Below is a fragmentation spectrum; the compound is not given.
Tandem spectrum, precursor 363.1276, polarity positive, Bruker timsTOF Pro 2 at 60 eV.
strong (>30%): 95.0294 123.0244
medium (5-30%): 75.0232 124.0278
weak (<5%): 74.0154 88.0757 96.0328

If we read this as [M+H]+, the neutral should be 363.1276 - 1.0073 = 362.1203 Da.
Mass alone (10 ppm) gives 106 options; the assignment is C19H20ClFN2O2, error +1.6 ppm, RDBE 10.
Fragment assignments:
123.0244 C7H4FO+, loss of C12H17ClN2O
95.0294 C6H4F+, loss of C13H17ClN2O2
75.0232 C6H3+, loss of C13H18ClFN2O2
Putative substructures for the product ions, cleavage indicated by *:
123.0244 *C(=O)c1ccccc1F
95.0294 *c1ccccc1F
Identified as O1CCN(C(CNC(=O)c2ccccc2F)c2ccc(Cl)cc2)CC1 (molecular formula C19H20ClFN2O2).
Can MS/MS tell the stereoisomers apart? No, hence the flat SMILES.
